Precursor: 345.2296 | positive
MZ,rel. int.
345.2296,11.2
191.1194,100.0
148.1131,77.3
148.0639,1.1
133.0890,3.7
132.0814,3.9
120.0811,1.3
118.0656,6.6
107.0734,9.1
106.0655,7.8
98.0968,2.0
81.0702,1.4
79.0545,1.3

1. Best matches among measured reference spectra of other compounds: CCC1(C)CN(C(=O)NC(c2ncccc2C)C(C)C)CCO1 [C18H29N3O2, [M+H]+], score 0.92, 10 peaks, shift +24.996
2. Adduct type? [M+H]+
3. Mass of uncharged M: 344.2212
4. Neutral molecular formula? C19H28N4O2
5. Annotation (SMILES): Cc1cccnc1C(NC(=O)N1CC(=O)NC2CCCCC21)C(C)C
6. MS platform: Bruker timsTOF Pro 2
7. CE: 20/40/60 eV combined
8. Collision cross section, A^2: 188.8
